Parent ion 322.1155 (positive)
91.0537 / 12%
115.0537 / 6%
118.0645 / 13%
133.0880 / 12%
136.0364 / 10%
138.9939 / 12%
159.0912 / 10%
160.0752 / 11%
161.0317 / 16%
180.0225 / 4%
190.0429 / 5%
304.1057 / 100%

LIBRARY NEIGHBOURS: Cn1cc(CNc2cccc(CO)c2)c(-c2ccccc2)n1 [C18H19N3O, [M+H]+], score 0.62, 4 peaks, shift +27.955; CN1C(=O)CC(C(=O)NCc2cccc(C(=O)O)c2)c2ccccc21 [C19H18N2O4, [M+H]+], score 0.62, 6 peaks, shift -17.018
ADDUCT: [M+H]+
FORMULA: C16H14F3N3O
FRAGMENTS: 304.1057 C16H13F3N3+; 161.0317 C6H4F3N2+; 133.0880 C9H11N+; 118.0645 C8H8N+; 91.0537 C7H7+
SMILES: Cc1nc(C(=O)N2c3ccccc3CC2C)cc(C(F)(F)F)n1
INSTRUMENT: Orbitrap ID-X
COLLISION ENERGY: NCE 45%
